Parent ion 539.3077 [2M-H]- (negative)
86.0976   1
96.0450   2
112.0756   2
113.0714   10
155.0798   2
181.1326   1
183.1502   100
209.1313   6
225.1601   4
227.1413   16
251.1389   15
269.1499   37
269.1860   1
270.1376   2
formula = C13H22N2O4
fragments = 269.1499 C13H21N2O4-; 251.1389 C13H19N2O3-; 227.1413 C11H19N2O3-; 183.1502 C10H19N2O-; 113.0714 C5H9N2O-
smiles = CC(=O)N1CCCC1C(=O)NC(C)(C)CCC(=O)O
instrument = Bruker timsTOF Pro 2
collision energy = 60 eV
ccs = 229.1
